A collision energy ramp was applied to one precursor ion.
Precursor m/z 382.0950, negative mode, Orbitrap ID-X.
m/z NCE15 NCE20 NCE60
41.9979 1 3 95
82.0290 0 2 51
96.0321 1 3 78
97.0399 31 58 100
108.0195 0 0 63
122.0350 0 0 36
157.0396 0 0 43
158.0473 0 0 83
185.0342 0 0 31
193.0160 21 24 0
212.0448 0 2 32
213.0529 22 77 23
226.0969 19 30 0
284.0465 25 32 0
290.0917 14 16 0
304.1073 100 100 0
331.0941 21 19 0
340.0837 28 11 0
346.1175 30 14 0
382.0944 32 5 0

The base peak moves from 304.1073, C18H14N3O2-, at the lowest energy to 97.0399, C4H5N2O-, at the highest.
Question: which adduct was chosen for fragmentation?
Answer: [M-H]-
Question: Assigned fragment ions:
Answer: 346.1175 C20H16N3O3-, 340.0837 C18H15ClN3O2-, 331.0941 C19H13N3O3-, 304.1073 C18H14N3O2-, 193.0160 C9H6ClN2O-, 185.0342 C10H5N2O2-, 122.0350 C5H4N3O-, 97.0399 C4H5N2O-
Question: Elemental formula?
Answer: C20H18ClN3O3
Question: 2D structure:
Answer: Cc1cc(NC(=O)C(Cc2ccccc2)NC(=O)c2ccccc2Cl)no1
